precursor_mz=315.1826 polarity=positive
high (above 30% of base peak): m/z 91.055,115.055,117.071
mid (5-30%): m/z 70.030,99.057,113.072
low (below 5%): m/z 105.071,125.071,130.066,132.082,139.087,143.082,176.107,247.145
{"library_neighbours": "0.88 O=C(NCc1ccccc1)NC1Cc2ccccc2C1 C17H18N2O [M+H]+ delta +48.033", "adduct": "[M+H]+", "candidate_formulas": "C11H28Cl2N6 (+0.2 ppm), C17H22N4O2 (+3.3 ppm), C12H28FN2O4P (-5.6 ppm); 27 CHNOPSFCl formulas within 10 ppm", "formula": "C17H22N4O2", "fragments": "117.071 C9H9+, 115.055 C9H7+, 113.072 C5H9N2O+, 99.057 C4H7N2O+, 91.055 C7H7+", "smiles": "O=C(NCCn1ccnc1)N1CCOC(Cc2ccccc2)C1", "instrument": "Bruker timsTOF Pro 2", "collision_energy": "60 eV", "ccs": "171.4"}
